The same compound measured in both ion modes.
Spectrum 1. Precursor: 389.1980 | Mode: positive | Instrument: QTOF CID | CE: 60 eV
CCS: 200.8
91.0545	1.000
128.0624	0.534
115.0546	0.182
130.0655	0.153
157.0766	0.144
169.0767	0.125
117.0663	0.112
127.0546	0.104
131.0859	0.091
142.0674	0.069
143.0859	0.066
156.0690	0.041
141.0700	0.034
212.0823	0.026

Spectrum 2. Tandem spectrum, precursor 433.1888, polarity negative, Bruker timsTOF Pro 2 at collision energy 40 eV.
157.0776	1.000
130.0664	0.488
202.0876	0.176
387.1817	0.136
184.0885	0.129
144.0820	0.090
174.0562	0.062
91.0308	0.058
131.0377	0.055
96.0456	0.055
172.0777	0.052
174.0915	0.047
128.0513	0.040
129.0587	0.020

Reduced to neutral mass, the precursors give 388.1907 from 389.1980 as [M+H]+, 388.1906 from 433.1888 as [M+HCOO]-.
{"formula": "C23H24N4O2", "fragments": "from the [M+HCOO]- precursor, 387.1817 C23H23N4O2-; 202.0876 C12H12NO2-; 184.0885 C11H10N3-; 157.0776 C10H9N2-; 130.0664 C9H8N-", "smiles": "O=C(NC(c1ccccc1)C1CCOC1)N1Cc2cnn(-c3ccccc3)c2C1", "name": "N-[(oxolan-3-yl)(phenyl)methyl]-1-phenyl-1H,4H,5H,6H-pyrrolo[3,4-c]pyrazole-5-carboxamide"}
